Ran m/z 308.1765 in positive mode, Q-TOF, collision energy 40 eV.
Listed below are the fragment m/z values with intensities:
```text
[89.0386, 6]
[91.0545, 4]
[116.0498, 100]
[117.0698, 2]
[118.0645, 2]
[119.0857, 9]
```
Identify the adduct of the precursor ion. [M+H]+
neutral_monoisotopic_mass: 307.1685
What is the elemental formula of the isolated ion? C19H22N3O+
What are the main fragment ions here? 119.0857 C9H11+, 116.0498 C8H6N+, 89.0386 C7H5+
Which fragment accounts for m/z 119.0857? C9H11+
Mass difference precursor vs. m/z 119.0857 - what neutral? C10H11N3O
List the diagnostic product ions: 91.0545 = benzyl/tropylium
Elemental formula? C19H21N3O
From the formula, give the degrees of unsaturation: 11
Which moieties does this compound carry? nitrile; urea; benzene ring
Which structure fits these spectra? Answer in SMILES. Cc1cccc(CCNC(=O)N(C)Cc2cccc(C#N)c2)c1
